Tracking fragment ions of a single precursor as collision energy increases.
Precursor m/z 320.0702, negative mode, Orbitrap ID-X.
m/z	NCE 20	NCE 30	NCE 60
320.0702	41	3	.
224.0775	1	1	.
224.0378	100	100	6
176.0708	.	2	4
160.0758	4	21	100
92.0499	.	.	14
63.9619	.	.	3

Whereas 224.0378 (C10H10NO3S-) is the most intense fragment under gentle conditions, 160.0758 (C10H10NO-) prevails under harsh ones.
Q: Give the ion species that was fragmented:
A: [M-H]-
Q: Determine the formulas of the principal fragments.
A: 224.0378 C10H10NO3S-; 160.0758 C10H10NO-; 92.0499 C6H6N-
Q: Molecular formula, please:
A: C14H15N3O4S
Q: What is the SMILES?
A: Cc1cc(NS(=O)(=O)c2ccc(NC(=O)C3CC3)cc2)no1
